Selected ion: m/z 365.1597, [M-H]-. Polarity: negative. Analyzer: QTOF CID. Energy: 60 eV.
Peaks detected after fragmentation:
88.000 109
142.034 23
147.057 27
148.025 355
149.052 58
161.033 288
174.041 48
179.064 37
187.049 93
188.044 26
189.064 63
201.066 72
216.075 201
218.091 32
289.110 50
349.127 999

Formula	C18H21F3N4O
Name	N,N-dimethyl-4-{3-[5-(trifluoromethyl)-1H-imidazol-2-yl]piperidine-1-carbonyl}aniline
Smiles	CN(C)c1ccc(C(=O)N2CCCC(c3ncc(C(F)(F)F)[nH]3)C2)cc1
